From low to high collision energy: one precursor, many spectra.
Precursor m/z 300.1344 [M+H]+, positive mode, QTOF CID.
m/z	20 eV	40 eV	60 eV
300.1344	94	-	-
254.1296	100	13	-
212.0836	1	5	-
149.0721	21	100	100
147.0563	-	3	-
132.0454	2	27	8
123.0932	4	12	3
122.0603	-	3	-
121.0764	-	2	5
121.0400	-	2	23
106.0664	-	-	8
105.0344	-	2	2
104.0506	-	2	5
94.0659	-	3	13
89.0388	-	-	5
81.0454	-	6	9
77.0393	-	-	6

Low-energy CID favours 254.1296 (C15H16N3O+), whereas high-energy CID favours 149.0721 (C8H9N2O+).
FORMULA: C16H17N3O3
SMILES: O=C(O)Cc1cccc(NC(=O)c2cnn3c2CCCC3)c1
